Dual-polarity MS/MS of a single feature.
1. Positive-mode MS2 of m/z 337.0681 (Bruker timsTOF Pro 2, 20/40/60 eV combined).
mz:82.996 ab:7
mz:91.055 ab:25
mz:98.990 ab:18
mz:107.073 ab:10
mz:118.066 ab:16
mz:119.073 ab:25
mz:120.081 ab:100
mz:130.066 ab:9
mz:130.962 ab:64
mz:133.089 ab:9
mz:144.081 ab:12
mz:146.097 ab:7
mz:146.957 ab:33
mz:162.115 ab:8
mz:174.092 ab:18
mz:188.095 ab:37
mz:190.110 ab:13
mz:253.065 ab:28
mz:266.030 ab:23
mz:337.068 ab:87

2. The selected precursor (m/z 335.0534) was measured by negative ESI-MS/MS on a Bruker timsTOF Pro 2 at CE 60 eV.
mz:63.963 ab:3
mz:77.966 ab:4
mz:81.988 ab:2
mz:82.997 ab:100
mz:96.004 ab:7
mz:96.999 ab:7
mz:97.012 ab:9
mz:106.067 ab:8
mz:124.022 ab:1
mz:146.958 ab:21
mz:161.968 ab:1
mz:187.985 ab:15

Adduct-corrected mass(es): 336.0608 from 337.0681 as [M+H]+; 336.0607 from 335.0534 as [M-H]-.
- Molecular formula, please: C15H16N2O3S2
- Annotate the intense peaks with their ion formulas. from the [M-H]- precursor, 187.985 C6H6NO2S2-; 146.958 C4H3O2S2-; 106.067 C7H8N-; 82.997 C4H3S-; 77.966 NO2S-
- Proposed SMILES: Cc1ccc(N2CCC(NS(=O)(=O)c3cccs3)C2=O)cc1
- Known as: N-[1-(4-methylphenyl)-2-oxopyrrolidin-3-yl]thiophene-2-sulfonamide
